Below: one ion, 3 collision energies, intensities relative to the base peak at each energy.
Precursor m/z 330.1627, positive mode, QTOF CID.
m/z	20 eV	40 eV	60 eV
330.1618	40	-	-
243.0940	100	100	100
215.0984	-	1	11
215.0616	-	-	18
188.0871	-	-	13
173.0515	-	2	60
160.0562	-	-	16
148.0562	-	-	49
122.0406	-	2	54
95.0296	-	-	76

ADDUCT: [M+H]+
FRAGMENTS: 243.0940 C14H12FN2O+; 215.0984 C13H12FN2+; 215.0616 C12H8FN2O+; 173.0515 C10H6FN2+; 95.0296 C6H4F+
FORMULA: C18H20FN3O2
SMILES: O=C(c1nn(-c2ccc(F)cc2)c2c1CCCC2)N1CCOCC1
